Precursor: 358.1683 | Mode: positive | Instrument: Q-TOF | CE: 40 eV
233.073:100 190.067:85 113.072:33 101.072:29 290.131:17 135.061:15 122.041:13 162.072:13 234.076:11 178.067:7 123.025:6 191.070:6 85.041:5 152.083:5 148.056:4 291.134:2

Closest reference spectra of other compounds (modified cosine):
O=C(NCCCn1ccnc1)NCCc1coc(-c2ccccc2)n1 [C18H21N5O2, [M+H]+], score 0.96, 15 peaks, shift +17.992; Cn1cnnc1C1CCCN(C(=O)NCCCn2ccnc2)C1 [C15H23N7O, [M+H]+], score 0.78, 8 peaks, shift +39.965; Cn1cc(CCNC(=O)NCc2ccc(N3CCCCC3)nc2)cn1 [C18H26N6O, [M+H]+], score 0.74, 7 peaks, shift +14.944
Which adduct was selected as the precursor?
[M+H]+
Formula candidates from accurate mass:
C19H24N3O2P (+1.1 ppm), C18H20FN5O2 (+2.6 ppm), C16H30Cl2FNO2 (-7.7 ppm); 52 CHNOPSFCl formulas within 10 ppm
Q: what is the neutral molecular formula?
C18H20FN5O2
Elemental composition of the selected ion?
C18H21FN5O2+
Write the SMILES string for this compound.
O=C(NCCCn1ccnc1)NCCc1coc(-c2ccc(F)cc2)n1
